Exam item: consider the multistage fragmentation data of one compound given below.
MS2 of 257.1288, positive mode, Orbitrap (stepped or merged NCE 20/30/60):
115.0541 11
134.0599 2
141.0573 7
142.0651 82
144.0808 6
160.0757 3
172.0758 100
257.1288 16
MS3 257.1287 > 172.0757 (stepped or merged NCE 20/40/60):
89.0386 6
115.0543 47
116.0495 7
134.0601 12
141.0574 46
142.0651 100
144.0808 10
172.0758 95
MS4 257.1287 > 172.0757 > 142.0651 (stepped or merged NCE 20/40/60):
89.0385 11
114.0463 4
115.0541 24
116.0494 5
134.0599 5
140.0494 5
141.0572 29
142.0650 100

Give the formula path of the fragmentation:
C15H17N2O2+ -(C4H7NO)-> C11H10NO+ -(CH2O)-> C10H8N+
Question: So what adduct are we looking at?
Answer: [M+H]+
Question: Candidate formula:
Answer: C15H16N2O2
Question: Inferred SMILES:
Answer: COc1ccc2cccnc2c1CNC(=O)C1CC1
